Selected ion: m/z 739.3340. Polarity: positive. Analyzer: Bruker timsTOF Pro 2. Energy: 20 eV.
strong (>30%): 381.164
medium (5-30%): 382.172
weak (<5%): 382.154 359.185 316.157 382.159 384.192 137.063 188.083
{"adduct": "[2M+Na]+", "formula": "C15H21F3N6O", "rdbe": "7", "groups": "amide; pyrazole; trifluoromethyl", "smiles": "[nH]1nc(CCNC(=O)C(C)c2c(C)nn(CC(F)(F)F)c2C)nc1C"}
